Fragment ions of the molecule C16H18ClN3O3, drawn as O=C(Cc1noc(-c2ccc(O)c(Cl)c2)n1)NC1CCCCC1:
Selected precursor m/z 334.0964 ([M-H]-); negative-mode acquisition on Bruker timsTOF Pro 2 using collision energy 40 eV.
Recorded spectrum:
Dominant, above 30% of base peak: 150.983 167.986 208.004 193.989 132.009 | Intermediate, 5-30%: 166.007 115.007
Ion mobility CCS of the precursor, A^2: 182.0
